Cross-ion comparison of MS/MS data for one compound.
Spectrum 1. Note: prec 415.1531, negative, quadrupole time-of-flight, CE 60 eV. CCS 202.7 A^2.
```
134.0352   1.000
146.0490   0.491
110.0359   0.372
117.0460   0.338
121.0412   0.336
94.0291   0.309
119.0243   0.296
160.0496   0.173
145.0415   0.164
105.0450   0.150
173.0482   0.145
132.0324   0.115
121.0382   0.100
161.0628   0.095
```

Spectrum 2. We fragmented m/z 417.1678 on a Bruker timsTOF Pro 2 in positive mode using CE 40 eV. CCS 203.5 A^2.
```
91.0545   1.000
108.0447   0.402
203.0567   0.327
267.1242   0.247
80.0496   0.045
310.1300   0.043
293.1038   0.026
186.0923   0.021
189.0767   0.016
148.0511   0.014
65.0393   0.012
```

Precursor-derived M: 416.1604 from 415.1531 as [M-H]-; 416.1605 from 417.1678 as [M+H]+.
Composition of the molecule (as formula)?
C22H20N6O3
Product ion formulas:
from the [M+H]+ precursor, 203.0567 C9H7N4O2+; 108.0447 C6H6NO+; 91.0545 C7H7+; 80.0496 C5H6N+
Deduced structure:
Cc1c(C(=O)NCc2cccnc2OCc2ccccc2)cnn1-c1ccc(=O)[nH]n1
